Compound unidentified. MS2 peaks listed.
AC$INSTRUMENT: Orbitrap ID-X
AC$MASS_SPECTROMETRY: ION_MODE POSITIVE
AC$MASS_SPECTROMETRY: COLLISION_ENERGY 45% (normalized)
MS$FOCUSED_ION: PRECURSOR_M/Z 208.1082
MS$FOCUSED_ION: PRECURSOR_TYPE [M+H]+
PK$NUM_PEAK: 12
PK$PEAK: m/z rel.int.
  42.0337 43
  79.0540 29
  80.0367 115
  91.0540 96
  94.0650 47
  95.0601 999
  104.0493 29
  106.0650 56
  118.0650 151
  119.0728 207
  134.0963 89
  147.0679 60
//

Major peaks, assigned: 80.0367 C4H4N2+; 42.0337 C2H4N+. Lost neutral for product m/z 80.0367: C6H10NO2. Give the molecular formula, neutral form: C10H13N3O2. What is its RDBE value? 6. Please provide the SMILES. N(C)(C)c1cc(C(=O)O)nnc1C1CC1.
